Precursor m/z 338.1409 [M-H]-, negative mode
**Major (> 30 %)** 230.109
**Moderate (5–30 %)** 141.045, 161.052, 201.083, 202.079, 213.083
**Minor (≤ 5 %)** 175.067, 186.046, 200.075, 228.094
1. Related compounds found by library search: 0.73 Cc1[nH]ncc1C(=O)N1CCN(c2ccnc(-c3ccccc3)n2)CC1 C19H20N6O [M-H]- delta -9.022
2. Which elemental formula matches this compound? C18H18FN5O
3. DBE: 12
4. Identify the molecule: 1-{2-[4-(2-fluorophenyl)-1H-imidazol-2-yl]pyrrolidin-1-yl}-2-(1H-pyrazol-5-yl)ethan-1-one
5. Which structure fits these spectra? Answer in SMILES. O=C(Cc1ccn[nH]1)N1CCCC1c1nc(-c2ccccc2F)c[nH]1
6. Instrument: Bruker timsTOF Pro 2
7. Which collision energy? 40 eV
8. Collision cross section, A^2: 201.0
